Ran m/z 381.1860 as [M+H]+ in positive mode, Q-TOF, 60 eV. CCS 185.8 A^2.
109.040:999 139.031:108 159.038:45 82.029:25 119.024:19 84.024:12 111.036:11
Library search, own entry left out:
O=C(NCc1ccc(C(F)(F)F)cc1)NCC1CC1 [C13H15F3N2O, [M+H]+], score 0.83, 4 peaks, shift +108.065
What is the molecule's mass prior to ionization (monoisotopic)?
380.1772
What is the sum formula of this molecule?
C17H22F2N6O2
Structural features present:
amide, piperidine, pyrazole
Inferred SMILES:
Cn1cc(C(=O)NCC2CCN(C(=O)c3ccnn3CC(F)F)CC2)cn1
Common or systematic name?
N-({1-[1-(2,2-difluoroethyl)-1H-pyrazole-5-carbonyl]piperidin-4-yl}methyl)-1-methyl-1H-pyrazole-4-carboxamide
